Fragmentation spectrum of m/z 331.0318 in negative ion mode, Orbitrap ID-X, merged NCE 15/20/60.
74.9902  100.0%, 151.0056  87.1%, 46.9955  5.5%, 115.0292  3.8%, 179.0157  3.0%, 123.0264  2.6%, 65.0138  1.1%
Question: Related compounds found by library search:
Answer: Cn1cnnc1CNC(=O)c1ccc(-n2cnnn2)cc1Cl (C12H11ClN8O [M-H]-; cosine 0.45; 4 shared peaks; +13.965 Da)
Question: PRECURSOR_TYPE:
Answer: [M-H]-
Question: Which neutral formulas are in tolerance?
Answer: C11H16ClF2O5P (-0.4 ppm), C16H13ClN2O2S (+1.4 ppm), C11H16ClF3N2S2 (-1.4 ppm), C19H6F2N2O2 (-2.0 ppm), C13H12Cl2F2N4 (-4.9 ppm); 54 CHNOPSFCl formulas within 5 ppm
Question: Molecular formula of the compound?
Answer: C16H13ClN2O2S
Question: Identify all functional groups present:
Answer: amide; alcohol; aniline nitrogen; benzene ring; aryl chloride
Question: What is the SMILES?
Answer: O=C(c1ccccc1)N1CC(O)N(c2ccc(Cl)cc2)C1=S
